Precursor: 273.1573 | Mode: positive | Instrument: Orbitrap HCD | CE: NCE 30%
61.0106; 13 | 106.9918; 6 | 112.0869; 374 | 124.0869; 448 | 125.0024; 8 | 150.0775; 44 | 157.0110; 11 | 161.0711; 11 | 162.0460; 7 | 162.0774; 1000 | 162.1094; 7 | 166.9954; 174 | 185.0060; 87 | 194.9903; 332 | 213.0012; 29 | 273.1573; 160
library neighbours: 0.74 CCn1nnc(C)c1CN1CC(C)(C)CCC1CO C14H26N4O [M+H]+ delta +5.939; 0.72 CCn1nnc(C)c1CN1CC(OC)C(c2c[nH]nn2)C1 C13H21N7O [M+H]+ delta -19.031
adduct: [M+H]+
candidate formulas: C14H19F3N2 (0.0 ppm), C12H16N8 (+0.8 ppm), C8H21FN4O5 (+1.6 ppm), C9H17FN8O (-3.4 ppm), C11H20F4N2O (-4.2 ppm)
formula: C12H16N8
fragments: 162.0774 C7H8N5+; 150.0775 C6H8N5+; 124.0869 C6H10N3+; 112.0869 C5H10N3+
rdbe: 9
smiles: Cc1nnc(CCNc2cc(C)nc3ncnn23)n1C
